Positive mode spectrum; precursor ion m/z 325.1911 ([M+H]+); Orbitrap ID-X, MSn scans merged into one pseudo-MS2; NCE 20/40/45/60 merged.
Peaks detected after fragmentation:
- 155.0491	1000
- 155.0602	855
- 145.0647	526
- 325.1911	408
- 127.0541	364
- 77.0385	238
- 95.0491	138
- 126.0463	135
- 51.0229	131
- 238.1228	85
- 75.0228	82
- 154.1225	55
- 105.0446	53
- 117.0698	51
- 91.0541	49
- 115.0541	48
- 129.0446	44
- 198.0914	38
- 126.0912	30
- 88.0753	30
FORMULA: C20H24N2O2
SMILES: O=C(NCC1(N2CCOCC2)CCC1)c1cccc2ccccc12
